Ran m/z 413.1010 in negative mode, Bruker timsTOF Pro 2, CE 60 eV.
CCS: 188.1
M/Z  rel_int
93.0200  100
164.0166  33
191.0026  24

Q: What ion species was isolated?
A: [M-H]-
Q: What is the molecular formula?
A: C16H17F3N6O2S
Q: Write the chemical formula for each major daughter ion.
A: 191.0026 C7H3N4OS-, 164.0166 C8H6NOS-
Q: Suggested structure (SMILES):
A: O=C(Cc1csc(-c2nnc[nH]2)n1)N1CCC2CN(C(=O)C(F)(F)F)CC2C1
